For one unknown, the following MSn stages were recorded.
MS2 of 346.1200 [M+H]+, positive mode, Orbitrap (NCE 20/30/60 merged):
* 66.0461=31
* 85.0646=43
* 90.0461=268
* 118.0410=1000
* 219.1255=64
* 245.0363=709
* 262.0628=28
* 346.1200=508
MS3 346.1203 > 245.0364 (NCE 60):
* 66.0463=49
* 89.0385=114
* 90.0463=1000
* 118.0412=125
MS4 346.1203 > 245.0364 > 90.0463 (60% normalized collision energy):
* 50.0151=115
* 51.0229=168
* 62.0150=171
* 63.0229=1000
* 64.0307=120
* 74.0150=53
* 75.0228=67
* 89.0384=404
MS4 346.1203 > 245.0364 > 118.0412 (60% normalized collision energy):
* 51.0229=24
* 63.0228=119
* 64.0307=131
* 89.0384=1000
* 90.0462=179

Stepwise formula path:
C19H21ClNO3+ -(C5H11NO)-> C14H10ClO2+ -(C7H4ClO2)-> C7H6+
C19H21ClNO3+ -(C5H11NO)-> C14H10ClO2+ -(C6H4ClO)-> C8H6O+
Formula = C19H20ClNO3
Smiles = N(CC1CCCO1)C(=O)c1ccc(COc2ccc(Cl)cc2)cc1
